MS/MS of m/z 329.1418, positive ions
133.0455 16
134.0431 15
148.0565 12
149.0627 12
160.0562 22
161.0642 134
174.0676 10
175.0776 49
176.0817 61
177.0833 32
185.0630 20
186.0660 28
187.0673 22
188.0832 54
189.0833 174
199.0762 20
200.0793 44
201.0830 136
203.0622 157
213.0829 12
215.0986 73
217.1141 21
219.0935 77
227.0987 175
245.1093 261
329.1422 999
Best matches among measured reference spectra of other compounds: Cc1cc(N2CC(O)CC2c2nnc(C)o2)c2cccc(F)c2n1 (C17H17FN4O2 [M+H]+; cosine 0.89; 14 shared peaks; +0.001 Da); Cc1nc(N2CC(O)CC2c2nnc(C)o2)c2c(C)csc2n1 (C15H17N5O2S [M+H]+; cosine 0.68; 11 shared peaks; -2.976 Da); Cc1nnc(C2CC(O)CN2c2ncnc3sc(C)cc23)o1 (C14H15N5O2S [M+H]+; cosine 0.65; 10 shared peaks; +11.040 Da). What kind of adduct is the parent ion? [M+H]+. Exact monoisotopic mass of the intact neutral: 328.1336. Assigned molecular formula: C17H17FN4O2. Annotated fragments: 245.1093 C14H14FN2O+; 227.0987 C14H12FN2+; 189.0833 C11H10FN2+. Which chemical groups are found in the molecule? alcohol, benzene ring, pyridine, pyrrolidine, aryl fluoride. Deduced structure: Cc1cc(N2CC(O)CC2c2nnc(C)o2)c2cc(F)ccc2n1. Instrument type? Bruker timsTOF Pro 2. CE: 20/40/60 eV combined. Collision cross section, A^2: 175.2.
